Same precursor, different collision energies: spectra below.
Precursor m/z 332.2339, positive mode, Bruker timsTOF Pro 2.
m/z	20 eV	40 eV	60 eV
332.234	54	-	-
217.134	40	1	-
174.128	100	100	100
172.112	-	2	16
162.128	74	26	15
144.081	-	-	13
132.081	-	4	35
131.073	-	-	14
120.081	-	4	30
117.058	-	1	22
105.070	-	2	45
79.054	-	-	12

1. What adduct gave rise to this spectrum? [M+H]+
2. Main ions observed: 217.134 C13H17N2O+, 174.128 C12H16N+, 172.112 C12H14N+, 162.128 C11H16N+, 144.081 C10H10N+, 132.081 C9H10N+, 131.073 C9H9N+, 120.081 C8H10N+
3. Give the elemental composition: C19H29N3O2
4. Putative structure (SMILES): Cc1ccc(CNC(=O)NC2CCC(O)CC2)c(N2CCCC2)c1
5. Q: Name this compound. 1-(4-hydroxycyclohexyl)-3-{[4-methyl-2-(pyrrolidin-1-yl)phenyl]methyl}urea
